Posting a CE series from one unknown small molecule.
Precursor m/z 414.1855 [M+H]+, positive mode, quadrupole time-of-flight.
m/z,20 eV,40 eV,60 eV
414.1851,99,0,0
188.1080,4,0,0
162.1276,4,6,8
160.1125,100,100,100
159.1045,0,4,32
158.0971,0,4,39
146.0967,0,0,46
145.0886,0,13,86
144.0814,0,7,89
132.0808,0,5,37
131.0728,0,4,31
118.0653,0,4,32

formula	C22H27N3O3S
smiles	CN(C)c1ccc(C2(C(=O)N3CCN(S(C)(=O)=O)c4ccccc4C3)CC2)cc1
